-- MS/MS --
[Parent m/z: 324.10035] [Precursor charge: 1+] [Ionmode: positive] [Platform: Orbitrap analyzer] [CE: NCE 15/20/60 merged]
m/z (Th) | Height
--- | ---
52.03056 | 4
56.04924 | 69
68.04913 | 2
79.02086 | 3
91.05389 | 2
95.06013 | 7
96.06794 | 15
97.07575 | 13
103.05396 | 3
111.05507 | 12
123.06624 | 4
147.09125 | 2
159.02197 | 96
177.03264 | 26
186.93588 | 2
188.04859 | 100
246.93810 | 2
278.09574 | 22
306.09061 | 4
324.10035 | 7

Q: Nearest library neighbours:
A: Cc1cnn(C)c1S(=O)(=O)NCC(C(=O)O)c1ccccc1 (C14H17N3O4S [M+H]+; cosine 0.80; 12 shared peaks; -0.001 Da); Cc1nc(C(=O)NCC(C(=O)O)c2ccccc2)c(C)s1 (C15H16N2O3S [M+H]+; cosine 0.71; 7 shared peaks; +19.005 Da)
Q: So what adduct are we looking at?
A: [M+H]+
Q: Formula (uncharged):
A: C14H17N3O4S
Q: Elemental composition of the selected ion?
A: C14H18N3O4S+
Q: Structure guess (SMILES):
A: Cc1c(S(=O)(=O)NCC(C(=O)O)c2ccccc2)cnn1C
